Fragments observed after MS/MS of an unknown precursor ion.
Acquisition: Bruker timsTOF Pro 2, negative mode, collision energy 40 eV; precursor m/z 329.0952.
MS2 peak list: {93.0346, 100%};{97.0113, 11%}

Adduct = [M-H]-
Formula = C17H18N2O3S
Groups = amide; benzene ring; thiophene
Smiles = C(=O)(CNC(=O)c1ccc(C)s1)N1CC(Oc2ccccc2)C1
Name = 5-methyl-N-[2-oxo-2-(3-phenoxyazetidin-1-yl)ethyl]thiophene-2-carboxamide
